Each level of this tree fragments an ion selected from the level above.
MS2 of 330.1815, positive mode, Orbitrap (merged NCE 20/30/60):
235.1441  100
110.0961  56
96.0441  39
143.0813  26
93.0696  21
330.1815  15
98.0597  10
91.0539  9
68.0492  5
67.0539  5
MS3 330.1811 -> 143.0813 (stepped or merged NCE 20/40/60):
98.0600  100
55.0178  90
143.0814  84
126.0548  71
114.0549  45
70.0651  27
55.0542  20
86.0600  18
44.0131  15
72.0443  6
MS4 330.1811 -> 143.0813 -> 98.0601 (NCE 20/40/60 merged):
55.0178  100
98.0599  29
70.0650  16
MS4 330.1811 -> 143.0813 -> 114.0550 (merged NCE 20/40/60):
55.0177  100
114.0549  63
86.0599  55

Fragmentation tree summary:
C18H24N3O3+ -(C12H13NO)-> C6H11N2O2+ -(CH3NO)-> C5H8NO+
C18H24N3O3+ -(C12H13NO)-> C6H11N2O2+ -(CH3N)-> C5H8NO2+
{"adduct": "[M+H]+", "formula": "C18H23N3O3", "smiles": "O=C1CCC(C(=O)N2C3CCC2CC(Oc2ccccn2)C3)CN1"}
